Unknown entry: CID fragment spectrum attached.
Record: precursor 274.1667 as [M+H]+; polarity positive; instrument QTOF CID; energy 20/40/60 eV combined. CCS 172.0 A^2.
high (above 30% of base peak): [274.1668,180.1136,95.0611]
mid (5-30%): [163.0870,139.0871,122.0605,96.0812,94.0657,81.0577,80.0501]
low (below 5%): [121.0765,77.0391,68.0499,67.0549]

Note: [M+H]+ assumed; M = 274.1667 - 1.0073 = 273.1594 Da.
Note: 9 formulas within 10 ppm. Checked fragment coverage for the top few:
C14H19N5O +1.7 ppm, 100%
C11H20FN5O2 -2.5 ppm, 92%
C12H24N3O2P -4.4 ppm, 92%
Top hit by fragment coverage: C14H19N5O [+1.7 ppm, RDBE 8]
Working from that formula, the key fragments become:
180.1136 C9H14N3O+, loss of C5H6N2
163.0870 C9H11N2O+, loss of C5H9N3
121.0765 C7H9N2+, loss of C7H11N3O
95.0611 C5H7N2+, loss of C9H13N3O
80.0501 C5H6N+, loss of C9H14N4O
Suggested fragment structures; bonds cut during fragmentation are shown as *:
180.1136 *NC(=O)c1cnc(C)nc1C(C)C
163.0870 *C(=O)c1cnc(C)nc1C(C)C
95.0611 *C(C)c1cn[nH]c1
These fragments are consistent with 2-methyl-4-(propan-2-yl)-N-[1-(1H-pyrazol-4-yl)ethyl]pyrimidine-5-carboxamide, C14H19N5O (Cc1ncc(C(=O)NC(C)c2cn[nH]c2)c(C(C)C)n1).
